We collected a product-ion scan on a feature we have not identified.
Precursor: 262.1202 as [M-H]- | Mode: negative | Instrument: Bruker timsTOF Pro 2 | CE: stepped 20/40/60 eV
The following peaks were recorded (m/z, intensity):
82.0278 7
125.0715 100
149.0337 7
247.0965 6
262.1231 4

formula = C13H17N3O3
smiles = O=C(NCCc1ccco1)N1CC(=O)N(C2CC2)C1
